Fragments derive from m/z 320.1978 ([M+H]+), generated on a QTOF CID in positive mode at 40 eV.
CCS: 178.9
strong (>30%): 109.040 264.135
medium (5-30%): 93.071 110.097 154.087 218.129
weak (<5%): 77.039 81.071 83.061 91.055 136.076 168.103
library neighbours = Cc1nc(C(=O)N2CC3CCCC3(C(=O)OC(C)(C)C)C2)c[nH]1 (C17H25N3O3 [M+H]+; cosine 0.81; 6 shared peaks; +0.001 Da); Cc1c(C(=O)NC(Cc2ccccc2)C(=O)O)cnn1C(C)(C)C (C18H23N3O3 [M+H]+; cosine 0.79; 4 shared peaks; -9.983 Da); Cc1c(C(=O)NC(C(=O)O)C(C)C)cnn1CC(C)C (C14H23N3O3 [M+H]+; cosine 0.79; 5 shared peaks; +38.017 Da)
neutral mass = 319.1896
candidate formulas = C16H30ClNO3 (-2.8 ppm), C17H25N3O3 (+2.9 ppm), C15H27F2N3S (+3.6 ppm), C12H26ClN7O (+5.6 ppm), C10H22FN9O2 (+7.8 ppm); 17 CHNOPSFCl formulas within 10 ppm
formula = C17H25N3O3
fragments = 264.135 C13H18N3O3+; 218.129 C12H16N3O+; 110.097 C7H12N+; 109.040 C5H5N2O+; 93.071 C7H9+
neutral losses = C4H8 (butene) to 264.135
groups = ester, amide, pyrrolidine, pyrazole
smiles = Cn1nccc1C(=O)N1CC2CCCC2(C(=O)OC(C)(C)C)C1
name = tert-butyl (3aS,6aR)-2-(1-methyl-1H-pyrazole-5-carbonyl)-octahydrocyclopenta[c]pyrrole-3a-carboxylate
